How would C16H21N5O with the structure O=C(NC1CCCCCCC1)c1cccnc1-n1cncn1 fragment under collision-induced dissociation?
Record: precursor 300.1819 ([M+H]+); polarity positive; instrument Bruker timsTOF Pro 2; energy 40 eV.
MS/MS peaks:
{[69.070, 9.1],[91.030, 2.3],[93.045, 3.3],[118.040, 20.8],[120.056, 3.8],[121.040, 7.3],[145.052, 3.7],[146.036, 100.0],[163.062, 32.2],[173.047, 92.2],[190.073, 5.3],[300.182, 5.0]}
